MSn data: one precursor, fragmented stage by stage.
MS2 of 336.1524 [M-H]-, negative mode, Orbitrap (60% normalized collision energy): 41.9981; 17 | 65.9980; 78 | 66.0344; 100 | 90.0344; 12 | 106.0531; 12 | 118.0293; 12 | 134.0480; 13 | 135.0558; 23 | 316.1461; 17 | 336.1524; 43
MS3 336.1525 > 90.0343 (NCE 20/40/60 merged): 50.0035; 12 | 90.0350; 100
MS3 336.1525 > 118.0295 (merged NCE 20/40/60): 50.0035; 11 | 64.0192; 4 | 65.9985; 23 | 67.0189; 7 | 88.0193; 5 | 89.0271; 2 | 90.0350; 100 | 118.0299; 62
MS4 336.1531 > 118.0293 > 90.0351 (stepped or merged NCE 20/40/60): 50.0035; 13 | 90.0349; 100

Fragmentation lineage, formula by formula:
C17H20F2N3O2- -(C11H16F2N2O2)-> C6H4N-
C17H20F2N3O2- -(C10H16F2N2O)-> C7H4NO- -(CO)-> C6H4N-
Top-ranked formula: C17H21F2N3O2
Resolved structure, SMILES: O=C(c1cnc(C2CC2)[nH]c1=O)N1C2CCC1CC(CC(F)F)C2
